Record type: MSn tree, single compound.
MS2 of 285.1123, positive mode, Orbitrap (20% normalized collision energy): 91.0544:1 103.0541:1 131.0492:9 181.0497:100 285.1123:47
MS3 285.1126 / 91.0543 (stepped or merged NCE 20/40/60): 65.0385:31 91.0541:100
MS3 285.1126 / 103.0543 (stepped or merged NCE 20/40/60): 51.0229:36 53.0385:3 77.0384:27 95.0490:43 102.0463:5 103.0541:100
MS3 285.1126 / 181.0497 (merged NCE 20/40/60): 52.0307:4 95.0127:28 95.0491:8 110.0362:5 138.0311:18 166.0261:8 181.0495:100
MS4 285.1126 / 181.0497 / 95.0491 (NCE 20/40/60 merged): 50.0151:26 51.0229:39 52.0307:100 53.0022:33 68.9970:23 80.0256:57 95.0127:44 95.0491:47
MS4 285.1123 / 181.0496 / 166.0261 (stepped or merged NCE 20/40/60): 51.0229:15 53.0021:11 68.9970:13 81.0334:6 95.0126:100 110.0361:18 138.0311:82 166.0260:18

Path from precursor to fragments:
C17H17O4+, minus C10H10O4 gives C7H7+
C17H17O4+, minus C9H10O4 gives C8H7+
C17H17O4+, minus C8H8 gives C9H9O4+, minus C3H2O3 gives C6H7O+
C17H17O4+, minus C8H8 gives C9H9O4+, minus CH3 gives C8H6O4+
Q: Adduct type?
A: [M+H]+
Q: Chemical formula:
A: C17H16O4
Q: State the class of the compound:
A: Chalcones and dihydrochalcones
Q: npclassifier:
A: Shikimates and Phenylpropanoids / Flavonoids
Q: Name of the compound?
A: Flavokawain b
Q: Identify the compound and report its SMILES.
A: COc1cc(O)c(C(=O)C=Cc2ccccc2)c(OC)c1
Q: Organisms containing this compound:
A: Piper methysticum, Piper majusculum, among others
